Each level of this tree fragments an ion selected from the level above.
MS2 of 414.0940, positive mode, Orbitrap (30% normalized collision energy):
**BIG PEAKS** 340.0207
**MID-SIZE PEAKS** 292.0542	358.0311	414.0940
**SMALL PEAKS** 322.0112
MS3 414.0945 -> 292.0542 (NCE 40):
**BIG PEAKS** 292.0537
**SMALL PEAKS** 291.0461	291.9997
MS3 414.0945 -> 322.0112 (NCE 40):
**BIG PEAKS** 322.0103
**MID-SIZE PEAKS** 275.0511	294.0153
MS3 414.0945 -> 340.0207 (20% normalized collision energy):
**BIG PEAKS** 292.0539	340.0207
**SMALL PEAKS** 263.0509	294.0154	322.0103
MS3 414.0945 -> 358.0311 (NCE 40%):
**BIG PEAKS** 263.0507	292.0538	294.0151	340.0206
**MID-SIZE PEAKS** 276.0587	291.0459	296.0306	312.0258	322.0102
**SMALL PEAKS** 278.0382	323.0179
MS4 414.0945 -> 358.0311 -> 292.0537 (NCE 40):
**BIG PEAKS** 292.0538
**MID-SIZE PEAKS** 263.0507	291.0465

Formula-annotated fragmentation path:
C20H20N3O3S2+ -(C4H10O2S)-> C16H10N3OS+
C20H20N3O3S2+ -(C4H12O2)-> C16H8N3OS2+
C20H20N3O3S2+ -(C4H10O)-> C16H10N3O2S2+
C20H20N3O3S2+ -(C4H8)-> C16H12N3O3S2+ -(H2O2S)-> C16H10N3OS+
{"adduct": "[M+H]+", "formula": "C20H19N3O3S2", "smiles": "CC(C)(C)S(=O)(=O)c1cc2c(Nc3ccc4scnc4c3)ccnc2cc1O"}
